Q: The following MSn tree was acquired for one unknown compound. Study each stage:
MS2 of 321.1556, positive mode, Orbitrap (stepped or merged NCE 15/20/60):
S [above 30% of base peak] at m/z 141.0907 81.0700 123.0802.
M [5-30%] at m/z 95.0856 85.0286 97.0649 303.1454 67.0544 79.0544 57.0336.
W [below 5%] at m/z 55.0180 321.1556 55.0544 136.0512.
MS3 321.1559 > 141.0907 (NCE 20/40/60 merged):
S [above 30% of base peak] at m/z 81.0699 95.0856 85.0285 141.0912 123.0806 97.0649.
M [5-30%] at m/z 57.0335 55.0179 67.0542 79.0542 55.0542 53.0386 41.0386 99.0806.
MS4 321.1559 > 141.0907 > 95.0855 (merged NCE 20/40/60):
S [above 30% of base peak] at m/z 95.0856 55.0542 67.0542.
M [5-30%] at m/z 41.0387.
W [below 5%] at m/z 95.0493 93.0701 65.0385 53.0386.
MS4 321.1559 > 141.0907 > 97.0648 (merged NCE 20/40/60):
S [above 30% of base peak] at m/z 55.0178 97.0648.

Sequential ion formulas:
C15H21N4O4+ -(C7H8N4O2)-> C8H13O2+ -(CH2O2)-> C7H11+
C15H21N4O4+ -(C7H8N4O2)-> C8H13O2+ -(C2H4O)-> C6H9O+
{"adduct": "[M+H]+", "formula": "C15H20N4O4", "smiles": "Cn1ncc2c(=O)[nH]c(COC(=O)CCC3CCCCO3)nc21"}
